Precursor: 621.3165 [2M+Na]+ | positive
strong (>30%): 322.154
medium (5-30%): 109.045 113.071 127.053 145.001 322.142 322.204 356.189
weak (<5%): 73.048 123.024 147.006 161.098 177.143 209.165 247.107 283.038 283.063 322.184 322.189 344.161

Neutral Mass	299.1634
Formula	C17H21N3O2
Precursor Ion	C34H42N6NaO4+
Smiles	CCc1ccc(N(CC(C)C)C(=O)c2ccc(=O)[nH]n2)cc1
Name	N-(4-ethylphenyl)-N-(2-methylpropyl)-6-oxo-1,6-dihydropyridazine-3-carboxamide
Instrument	Bruker timsTOF Pro 2
Collision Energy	60 eV
Ccs	266.0
